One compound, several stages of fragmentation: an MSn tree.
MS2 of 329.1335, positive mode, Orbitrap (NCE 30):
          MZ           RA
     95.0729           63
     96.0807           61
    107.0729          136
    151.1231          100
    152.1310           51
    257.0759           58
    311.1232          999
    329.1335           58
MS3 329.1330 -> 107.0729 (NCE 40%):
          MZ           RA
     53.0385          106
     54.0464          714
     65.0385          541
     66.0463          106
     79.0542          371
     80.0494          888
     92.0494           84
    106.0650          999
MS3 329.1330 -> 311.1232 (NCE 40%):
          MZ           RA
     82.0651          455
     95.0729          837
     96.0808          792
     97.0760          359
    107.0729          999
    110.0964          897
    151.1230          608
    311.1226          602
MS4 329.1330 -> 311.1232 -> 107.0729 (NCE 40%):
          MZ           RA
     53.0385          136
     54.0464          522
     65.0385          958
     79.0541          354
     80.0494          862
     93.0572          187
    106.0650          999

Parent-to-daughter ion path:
C15H22FN2O3S+ -(C8H13FNO3S)-> C7H9N+
C15H22FN2O3S+ -(H2O)-> C15H20FN2O2S+ -(C8H11FNO2S)-> C7H9N+
Determine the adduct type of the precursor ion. [M+H]+. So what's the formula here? C15H21FN2O3S. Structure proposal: O=S(=O)(c1cccc(F)c1)N1CCN(CC(O)C2CC2)CC1.
